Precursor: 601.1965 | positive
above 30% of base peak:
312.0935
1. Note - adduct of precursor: [2M+Na]+
2. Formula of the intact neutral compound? C12H14F3N3O2
3. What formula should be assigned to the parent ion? C24H28F6N6NaO4+
4. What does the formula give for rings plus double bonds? 6
5. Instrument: Bruker timsTOF Pro 2
6. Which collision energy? 40 eV
7. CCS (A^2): 211.9
